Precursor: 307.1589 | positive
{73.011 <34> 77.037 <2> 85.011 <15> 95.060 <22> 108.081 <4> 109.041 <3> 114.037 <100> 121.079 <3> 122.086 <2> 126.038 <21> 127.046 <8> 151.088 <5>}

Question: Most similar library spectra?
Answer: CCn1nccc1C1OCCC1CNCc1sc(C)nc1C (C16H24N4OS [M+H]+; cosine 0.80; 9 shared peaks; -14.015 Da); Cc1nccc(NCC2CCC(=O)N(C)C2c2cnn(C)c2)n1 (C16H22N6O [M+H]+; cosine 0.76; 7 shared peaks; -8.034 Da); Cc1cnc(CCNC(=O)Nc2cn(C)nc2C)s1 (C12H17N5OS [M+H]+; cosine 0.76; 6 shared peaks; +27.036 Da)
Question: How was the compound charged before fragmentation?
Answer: [M+H]+
Question: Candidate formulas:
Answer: C15H28ClO2P (+0.3 ppm), C15H22N4OS (+0.6 ppm), C14H24ClFN2O2 (+1.9 ppm), C10H22F4N4S (+4.9 ppm), C7H18F4N8O (-7.7 ppm); 26 CHNOPSFCl formulas within 10 ppm
Question: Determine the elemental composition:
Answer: C15H22N4OS
Question: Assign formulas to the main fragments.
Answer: 127.046 C6H9NS+, 126.038 C6H8NS+, 114.037 C5H8NS+, 95.060 C5H7N2+
Question: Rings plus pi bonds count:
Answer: 7
Question: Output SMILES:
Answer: s1c(C)nc(C)c1CNCC1CCOC1c1cnn(C)c1
Question: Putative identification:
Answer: [(2,4-dimethyl-1,3-thiazol-5-yl)methyl]({[2-(1-methyl-1H-pyrazol-4-yl)oxolan-3-yl]methyl})amine
Question: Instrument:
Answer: Bruker timsTOF Pro 2
Question: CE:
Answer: 60 eV
Question: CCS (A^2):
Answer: 168.4
